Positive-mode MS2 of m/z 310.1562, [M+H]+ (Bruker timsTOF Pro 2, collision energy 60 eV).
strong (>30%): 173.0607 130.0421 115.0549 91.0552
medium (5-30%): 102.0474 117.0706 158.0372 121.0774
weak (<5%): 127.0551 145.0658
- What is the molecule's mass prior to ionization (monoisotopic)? 309.1477
- What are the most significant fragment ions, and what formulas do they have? 173.0607 C11H9O2+, 130.0421 C7H4N3+, 115.0549 C9H7+, 102.0474 C8H6+, 91.0552 C7H7+
- What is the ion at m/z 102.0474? C8H6+
- Going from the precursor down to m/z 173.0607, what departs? C7H11N3
- Assigned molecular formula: C18H19N3O2
- Double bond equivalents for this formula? 11
- Give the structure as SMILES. CCc1ccc2occ(C(=O)NC(C)c3nccc(C)n3)c2c1
